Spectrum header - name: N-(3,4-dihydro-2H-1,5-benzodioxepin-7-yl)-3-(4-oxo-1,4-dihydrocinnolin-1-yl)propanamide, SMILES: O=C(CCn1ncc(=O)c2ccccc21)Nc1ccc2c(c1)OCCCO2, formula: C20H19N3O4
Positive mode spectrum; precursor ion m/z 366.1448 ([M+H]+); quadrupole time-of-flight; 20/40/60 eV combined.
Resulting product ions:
TALL (over 30%): [132.0446,147.0556,159.0557,164.0709,201.0661,220.0971,366.1453]
MEDIUM (5 to 30%): [92.0499,134.0601,136.0396,136.0760,162.0551,178.0866,192.0661]
SHORT (up to 5%): [77.0390,106.0655,124.0396,166.0857,202.0865]
CCS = 189.1
